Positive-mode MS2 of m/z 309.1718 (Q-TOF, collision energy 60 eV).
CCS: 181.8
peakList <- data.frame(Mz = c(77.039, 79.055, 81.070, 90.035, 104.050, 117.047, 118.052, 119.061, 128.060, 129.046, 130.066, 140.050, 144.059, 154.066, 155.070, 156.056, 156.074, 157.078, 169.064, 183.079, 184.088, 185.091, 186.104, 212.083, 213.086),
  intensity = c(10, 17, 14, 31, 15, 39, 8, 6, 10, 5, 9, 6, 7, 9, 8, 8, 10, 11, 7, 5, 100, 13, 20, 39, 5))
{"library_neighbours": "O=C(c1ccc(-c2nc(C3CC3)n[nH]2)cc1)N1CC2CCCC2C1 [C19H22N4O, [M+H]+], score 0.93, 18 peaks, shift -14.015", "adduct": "[M+H]+", "formula": "C18H20N4O", "diagnostic_ions": "77.039 = phenyl", "groups": "amide, benzene ring, piperidine, pyrrolidine", "smiles": "O=C(c1ccc(-c2nc(C3CC3)n[nH]2)cc1)N1CC2CCC1C2"}
